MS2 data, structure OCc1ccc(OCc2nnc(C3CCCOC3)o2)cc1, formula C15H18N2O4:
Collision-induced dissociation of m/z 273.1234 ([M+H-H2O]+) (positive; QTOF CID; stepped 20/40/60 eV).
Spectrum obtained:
mz,intensity
77.0383,24
91.0543,43
96.0442,22
107.0491,44
110.0474,52
121.0648,31
137.0711,80
146.0607,27
166.0742,72
167.0818,76
217.0978,65
273.1238,100
Ion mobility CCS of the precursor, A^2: 164.1
